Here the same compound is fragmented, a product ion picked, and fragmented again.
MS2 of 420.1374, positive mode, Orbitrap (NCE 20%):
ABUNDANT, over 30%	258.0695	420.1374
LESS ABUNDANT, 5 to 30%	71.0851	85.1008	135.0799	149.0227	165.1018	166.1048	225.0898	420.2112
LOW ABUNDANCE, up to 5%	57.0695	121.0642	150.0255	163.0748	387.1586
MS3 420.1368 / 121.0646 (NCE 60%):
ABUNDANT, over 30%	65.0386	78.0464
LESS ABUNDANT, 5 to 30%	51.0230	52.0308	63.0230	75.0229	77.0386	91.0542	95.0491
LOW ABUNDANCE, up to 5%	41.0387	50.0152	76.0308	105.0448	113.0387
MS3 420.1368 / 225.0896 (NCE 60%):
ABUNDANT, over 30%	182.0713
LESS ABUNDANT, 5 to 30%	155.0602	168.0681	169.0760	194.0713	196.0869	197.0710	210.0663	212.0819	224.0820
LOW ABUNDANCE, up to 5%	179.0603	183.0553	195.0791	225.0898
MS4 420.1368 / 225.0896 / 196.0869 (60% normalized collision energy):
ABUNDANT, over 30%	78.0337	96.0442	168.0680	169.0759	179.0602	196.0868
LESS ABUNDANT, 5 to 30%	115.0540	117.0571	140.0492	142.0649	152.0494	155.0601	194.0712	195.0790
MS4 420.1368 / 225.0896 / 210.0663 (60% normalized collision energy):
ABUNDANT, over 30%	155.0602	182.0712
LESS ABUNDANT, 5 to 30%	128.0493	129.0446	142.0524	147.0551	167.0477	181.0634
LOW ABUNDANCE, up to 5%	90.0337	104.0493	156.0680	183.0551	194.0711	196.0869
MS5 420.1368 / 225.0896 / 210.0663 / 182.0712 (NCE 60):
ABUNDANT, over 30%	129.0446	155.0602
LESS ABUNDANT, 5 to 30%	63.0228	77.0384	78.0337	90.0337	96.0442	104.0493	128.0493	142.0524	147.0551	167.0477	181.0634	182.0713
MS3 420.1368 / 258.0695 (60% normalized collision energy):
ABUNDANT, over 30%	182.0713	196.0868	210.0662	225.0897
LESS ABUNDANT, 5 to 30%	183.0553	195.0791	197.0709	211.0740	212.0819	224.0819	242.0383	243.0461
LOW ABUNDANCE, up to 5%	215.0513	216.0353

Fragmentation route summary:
C23H22N3O3S+, minus C15H13N3O2S gives C8H9O+
C23H22N3O3S+, minus C10H11O2S gives C13H11N3O+, minus CHO gives C12H10N3+
C23H22N3O3S+, minus C10H11O2S gives C13H11N3O+, minus CH3 gives C12H8N3O+, minus CO gives C11H8N3+
C23H22N3O3S+, minus C10H10O2 gives C13H12N3OS+
Q: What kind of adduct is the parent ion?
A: [M+H]+
Q: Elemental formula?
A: C23H21N3O3S
Q: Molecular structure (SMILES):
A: COc1cccc(CCC(=O)Nc2ccc3c(c2)Sc2ncccc2C(=O)N3C)c1
